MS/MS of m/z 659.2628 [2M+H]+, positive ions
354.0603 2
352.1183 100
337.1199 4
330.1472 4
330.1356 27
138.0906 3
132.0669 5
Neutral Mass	329.1263
Formula	C18H19NO5
Precursor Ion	C36H39N2O10+
Name	4-[3-(5-phenylfuran-2-yl)propanoyl]morpholine-2-carboxylic acid
Smiles	c1cc(-c2ccccc2)oc1CCC(=O)N1CCOC(C(=O)O)C1
Instrument	Bruker timsTOF Pro 2
Collision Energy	40 eV
Ccs	235.6
